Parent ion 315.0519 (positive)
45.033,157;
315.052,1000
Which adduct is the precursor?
[M+H]+
Formula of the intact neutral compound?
C12H9F3N4OS
Give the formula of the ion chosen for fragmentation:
C12H10F3N4OS+
Fragment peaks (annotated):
45.033 C2H5O+
Enter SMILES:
COCc1nn2c(-c3ccc(C(F)(F)F)cc3)nnc2s1
Instrument:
Orbitrap ID-X
Which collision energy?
20% (normalized)
